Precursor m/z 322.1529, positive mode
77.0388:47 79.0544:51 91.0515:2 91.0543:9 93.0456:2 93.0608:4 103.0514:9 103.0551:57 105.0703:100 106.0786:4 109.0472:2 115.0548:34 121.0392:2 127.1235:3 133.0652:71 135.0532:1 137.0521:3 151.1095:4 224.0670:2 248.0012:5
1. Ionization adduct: [M+Na]+
2. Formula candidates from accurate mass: C17H21N3O2 (+1.0 ppm), C12H24F3N3S (-2.1 ppm), C16H26ClNO2 (-5.1 ppm); 23 CHNOPSFCl formulas within 10 ppm
3. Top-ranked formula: C17H21N3O2
4. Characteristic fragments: 91.0543 = benzyl/tropylium; 77.0388 = phenyl
5. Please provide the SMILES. CCc1ccccc1C(=O)N1CCCCCC1c1ncon1
6. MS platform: Bruker timsTOF Pro 2
7. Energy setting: 60 eV
8. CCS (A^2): 176.6
